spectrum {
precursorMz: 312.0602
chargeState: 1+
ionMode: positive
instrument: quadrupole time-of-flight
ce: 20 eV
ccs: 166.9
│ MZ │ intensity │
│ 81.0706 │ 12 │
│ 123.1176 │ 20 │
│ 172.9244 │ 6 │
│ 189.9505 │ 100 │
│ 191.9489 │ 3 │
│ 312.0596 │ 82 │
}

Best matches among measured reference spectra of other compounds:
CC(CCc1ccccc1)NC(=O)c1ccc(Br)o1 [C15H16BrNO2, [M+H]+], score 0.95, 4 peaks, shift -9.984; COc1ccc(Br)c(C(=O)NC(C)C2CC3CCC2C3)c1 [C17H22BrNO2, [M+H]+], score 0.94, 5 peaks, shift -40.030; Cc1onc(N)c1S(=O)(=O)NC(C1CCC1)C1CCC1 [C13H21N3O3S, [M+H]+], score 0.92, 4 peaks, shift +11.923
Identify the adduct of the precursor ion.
[M+H]+
Neutral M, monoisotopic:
311.0521
Empirical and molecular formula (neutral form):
C14H18BrNO2
Index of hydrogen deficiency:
6
Identify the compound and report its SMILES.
CC(NC(=O)c1ccc(Br)o1)C1CC2CCC1C2
